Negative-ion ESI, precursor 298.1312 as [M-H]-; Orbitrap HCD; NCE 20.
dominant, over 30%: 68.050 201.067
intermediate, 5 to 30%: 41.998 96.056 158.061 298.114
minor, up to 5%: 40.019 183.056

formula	C15H17N5O2
smiles	CCn1nncc1C(=O)N1Cc2ccccc2CC1C(N)=O
